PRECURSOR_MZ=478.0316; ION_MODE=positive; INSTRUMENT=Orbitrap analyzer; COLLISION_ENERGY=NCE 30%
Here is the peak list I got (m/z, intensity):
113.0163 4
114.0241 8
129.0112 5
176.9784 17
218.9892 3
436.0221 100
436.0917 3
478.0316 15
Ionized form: [M+H]+. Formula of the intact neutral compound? C15H13F6N3O4S2. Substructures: amide, alcohol, aniline nitrogen, sulfonamide, benzene ring, thiazole, trifluoromethyl. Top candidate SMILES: CC(=O)Nc1nc(C)c(S(=O)(=O)Nc2ccc(C(O)(C(F)(F)F)C(F)(F)F)cc2)s1.
